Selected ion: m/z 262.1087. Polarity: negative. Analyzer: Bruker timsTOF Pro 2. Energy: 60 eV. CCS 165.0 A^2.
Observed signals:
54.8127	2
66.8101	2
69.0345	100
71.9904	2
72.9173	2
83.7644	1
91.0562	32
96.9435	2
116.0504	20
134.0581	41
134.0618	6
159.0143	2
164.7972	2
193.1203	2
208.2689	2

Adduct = [M-H]-
Formula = C14H17NO4
Smiles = Cc1ccccc1C(=O)N1CCC(O)(C(=O)O)CC1
